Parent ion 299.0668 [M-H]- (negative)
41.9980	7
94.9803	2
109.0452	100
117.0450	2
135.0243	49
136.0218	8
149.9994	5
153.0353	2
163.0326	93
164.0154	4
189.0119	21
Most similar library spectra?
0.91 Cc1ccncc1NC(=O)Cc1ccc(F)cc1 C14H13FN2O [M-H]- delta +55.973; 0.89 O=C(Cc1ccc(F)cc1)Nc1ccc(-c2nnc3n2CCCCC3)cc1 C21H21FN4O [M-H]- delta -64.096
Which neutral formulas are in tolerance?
C12H16ClF3O3 (+0.2 ppm), C11H8F4N6 (-1.9 ppm), C16H13FN2OS (+2.7 ppm), C7H14ClFN6O4 (-2.8 ppm); 24 CHNOPSFCl formulas within 5 ppm
Q: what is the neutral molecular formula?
C16H13FN2OS
Anyone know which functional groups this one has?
amide; benzene ring; thiazole; aryl fluoride
Elucidated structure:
Cc1nc2ccc(NC(=O)Cc3ccc(F)cc3)cc2s1
Instrument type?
Orbitrap ID-X
Which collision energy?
60% (normalized)
